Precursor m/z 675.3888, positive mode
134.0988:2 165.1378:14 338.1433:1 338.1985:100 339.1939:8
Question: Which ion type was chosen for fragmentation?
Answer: [2M+H]+
Question: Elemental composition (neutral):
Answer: C19H23N5O
Question: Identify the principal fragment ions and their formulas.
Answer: 338.1985 C19H24N5O+, 165.1378 C10H17N2+
Question: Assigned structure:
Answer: CN(Cc1cccc(N(C)C)c1)Cc1c(O)nnn1-c1ccccc1
Question: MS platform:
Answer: Bruker timsTOF Pro 2
Question: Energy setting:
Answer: 20 eV
Question: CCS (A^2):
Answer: 252.6
